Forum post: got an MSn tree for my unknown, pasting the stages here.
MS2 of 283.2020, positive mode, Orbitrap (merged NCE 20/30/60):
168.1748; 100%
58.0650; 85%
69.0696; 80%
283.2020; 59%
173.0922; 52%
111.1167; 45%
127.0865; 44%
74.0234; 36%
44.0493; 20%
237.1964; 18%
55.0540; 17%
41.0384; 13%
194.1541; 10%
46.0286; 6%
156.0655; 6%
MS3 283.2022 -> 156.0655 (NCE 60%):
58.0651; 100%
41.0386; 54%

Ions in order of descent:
C15H27N2O3+ -(C8H17N)-> C7H10NO3+
How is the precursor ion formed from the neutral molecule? [M+H]+
Give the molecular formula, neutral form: C15H26N2O3
Write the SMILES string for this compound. C1(N(C(=O)CC(N)C(=O)O)C2CC2)CCC(CC)CC1
